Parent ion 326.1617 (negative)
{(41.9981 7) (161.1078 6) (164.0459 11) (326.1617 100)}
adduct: [M-H]-
candidate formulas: C9H25N7O4S (+0.3 ppm), C17H21N5O2 (-1.7 ppm), C14H27F2NO3S (+3.1 ppm), C12H24F3N5S (-4.5 ppm), C11H27Cl2N7 (-4.7 ppm); 14 CHNOPSFCl formulas within 5 ppm
formula: C17H21N5O2
precursor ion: C17H20N5O2-
rdbe: 10
smiles: c1cnn(C)c1C12CCC(C1)C2C(=O)NCCc1cnc(=O)[nH]c1
instrument: Orbitrap ID-X
collision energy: NCE 20
